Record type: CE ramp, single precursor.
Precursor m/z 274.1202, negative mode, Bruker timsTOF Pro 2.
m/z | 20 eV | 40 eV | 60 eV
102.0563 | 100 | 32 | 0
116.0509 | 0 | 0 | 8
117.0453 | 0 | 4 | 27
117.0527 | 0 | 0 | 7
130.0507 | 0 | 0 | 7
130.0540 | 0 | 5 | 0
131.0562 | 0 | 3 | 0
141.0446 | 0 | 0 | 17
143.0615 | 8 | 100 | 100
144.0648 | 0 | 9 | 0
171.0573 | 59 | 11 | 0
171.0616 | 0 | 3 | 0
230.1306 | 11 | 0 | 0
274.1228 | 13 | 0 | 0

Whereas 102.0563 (C4H8NO2-) is the most intense fragment under gentle conditions, 143.0615 (C9H7N2-) prevails under harsh ones.
Question: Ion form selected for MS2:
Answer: [M-H]-
Question: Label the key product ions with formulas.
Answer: 230.1306 C13H16N3O-; 171.0573 C10H7N2O-; 143.0615 C9H7N2-; 117.0453 C7H5N2-; 102.0563 C4H8NO2-
Question: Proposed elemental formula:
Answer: C14H17N3O3
Question: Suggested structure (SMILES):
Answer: CC(C(=O)O)N(C)C(=O)CCc1nc2ccccc2[nH]1
